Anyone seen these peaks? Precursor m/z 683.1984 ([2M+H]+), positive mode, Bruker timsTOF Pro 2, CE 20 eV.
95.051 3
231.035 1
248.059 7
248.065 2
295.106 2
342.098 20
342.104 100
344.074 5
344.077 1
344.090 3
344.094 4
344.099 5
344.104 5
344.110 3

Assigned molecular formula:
C16H15N5O2S
Annotate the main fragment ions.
95.051 C6H7O+
In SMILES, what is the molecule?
CC(NC(=O)CSc1nnc2[nH]c3ccccc3n12)c1ccco1
